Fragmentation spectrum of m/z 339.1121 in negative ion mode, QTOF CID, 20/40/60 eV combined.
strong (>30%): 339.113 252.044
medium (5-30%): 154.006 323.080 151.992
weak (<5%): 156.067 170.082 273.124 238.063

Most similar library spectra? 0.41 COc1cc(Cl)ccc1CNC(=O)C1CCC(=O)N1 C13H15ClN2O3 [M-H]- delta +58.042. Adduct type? [M-H]-. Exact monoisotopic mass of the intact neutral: 340.1190. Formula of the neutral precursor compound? C16H21ClN2O4. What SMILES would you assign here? COCCN1CC(C(=O)NCc2ccc(OC)c(Cl)c2)CC1=O. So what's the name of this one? N-[(3-chloro-4-methoxyphenyl)methyl]-1-(2-methoxyethyl)-5-oxopyrrolidine-3-carboxamide.
